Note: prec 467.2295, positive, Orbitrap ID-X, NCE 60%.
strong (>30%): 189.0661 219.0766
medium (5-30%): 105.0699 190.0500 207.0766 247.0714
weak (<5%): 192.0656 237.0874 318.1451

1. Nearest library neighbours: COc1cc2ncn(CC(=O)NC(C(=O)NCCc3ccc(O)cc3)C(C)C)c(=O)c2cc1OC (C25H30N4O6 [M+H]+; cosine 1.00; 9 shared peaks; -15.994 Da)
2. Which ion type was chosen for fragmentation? [M+H]+
3. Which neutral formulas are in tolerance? C25H30N4O5 (+1.3 ppm), C23H35FN4OS2 (-3.0 ppm), C24H41Cl2FOS (-3.6 ppm); 93 CHNOPSFCl formulas within 5 ppm
4. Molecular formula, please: C25H30N4O5
5. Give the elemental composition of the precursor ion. C25H31N4O5+
6. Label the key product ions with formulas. 219.0766 C11H11N2O3+, 207.0766 C10H11N2O3+, 189.0661 C10H9N2O2+
7. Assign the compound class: Organic acids and derivatives > Carboxylic acids and derivatives > Amino acids, peptides, and analogues
8. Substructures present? amide; methoxy; benzene ring; pyrimidine
9. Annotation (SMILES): CC(C)C(NC(=O)Cn1cnc2cc(OC)c(OC)cc2c1=O)C(=O)NCCc1ccccc1
